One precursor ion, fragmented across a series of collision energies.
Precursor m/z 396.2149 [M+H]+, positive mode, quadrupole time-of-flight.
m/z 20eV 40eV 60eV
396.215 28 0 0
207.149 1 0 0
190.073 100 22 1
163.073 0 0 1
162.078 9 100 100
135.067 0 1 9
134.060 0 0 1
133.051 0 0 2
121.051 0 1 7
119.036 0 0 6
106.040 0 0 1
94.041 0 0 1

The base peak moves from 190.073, C8H8N5O+, at the lowest energy to 162.078, C7H8N5+, at the highest.
Formula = C20H25N7O2
Smiles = COc1cccc(N2CCC(CNC(=O)CN(C)c3ncnc4nc[nH]c34)C2)c1
